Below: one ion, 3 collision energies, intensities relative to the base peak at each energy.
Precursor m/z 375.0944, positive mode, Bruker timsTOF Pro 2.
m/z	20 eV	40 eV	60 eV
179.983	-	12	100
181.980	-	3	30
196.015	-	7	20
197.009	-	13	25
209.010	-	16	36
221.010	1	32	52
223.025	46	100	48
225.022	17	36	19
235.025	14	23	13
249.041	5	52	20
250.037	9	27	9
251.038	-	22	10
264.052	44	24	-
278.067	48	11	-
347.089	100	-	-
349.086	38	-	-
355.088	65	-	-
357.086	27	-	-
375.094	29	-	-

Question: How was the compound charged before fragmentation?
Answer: [M+H]+
Question: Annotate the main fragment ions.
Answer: 355.088 C14H14ClF2N6O+, 278.067 C11H12ClF3N3+, 264.052 C10H10ClF3N3+, 250.037 C9H8ClF3N3+, 249.041 C10H9ClF3N2+, 235.025 C9H7ClF3N2+, 223.025 C8H7ClF3N2+, 221.010 C8H5ClF3N2+
Question: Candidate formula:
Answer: C14H14ClF3N6O
Question: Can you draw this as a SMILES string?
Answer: O=C(Cn1ccnn1)N1CCN(c2ncc(C(F)(F)F)cc2Cl)CC1
